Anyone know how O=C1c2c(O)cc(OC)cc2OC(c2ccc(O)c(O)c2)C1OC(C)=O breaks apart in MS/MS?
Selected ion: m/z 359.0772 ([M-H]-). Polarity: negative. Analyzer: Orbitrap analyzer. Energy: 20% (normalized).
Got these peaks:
MZ intensity Annotation
165.0195 30 C8H5O4-
165.0558 12 C9H9O3-
167.0350 8 C8H7O4-
175.0401 8 C10H7O3-
193.0141 84 C9H5O5-
195.0297 31 C9H7O5-
255.0657 16 C15H11O4-
284.0316 14 C15H8O6-
289.0707 97 C15H13O6-
299.0547 100 C16H11O6-
317.0652 100 C16H13O7-
341.0647 30 C18H13O7-
